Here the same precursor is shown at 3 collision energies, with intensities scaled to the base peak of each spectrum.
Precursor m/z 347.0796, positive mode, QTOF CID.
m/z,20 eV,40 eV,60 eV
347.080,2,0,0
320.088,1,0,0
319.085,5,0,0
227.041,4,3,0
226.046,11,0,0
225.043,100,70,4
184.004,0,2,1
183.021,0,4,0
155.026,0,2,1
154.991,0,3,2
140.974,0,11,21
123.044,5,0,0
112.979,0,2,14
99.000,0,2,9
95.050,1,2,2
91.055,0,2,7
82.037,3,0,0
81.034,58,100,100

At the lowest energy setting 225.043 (C10H10ClN2O2+) is the base peak; at the highest, 81.034 (C5H5O+) is.
1. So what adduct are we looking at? [M+H]+
2. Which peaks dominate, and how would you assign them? 225.043 C10H10ClN2O2+, 140.974 C6H2ClO2+, 112.979 C5H2ClO+, 81.034 C5H5O+
3. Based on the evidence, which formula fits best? C17H15ClN2O4
4. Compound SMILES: Clc1cc(-c2noc(CCc3ccco3)n2)cc2c1OCCCO2
5. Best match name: 3-(9-chloro-3,4-dihydro-2H-1,5-benzodioxepin-7-yl)-5-[2-(furan-2-yl)ethyl]-1,2,4-oxadiazole
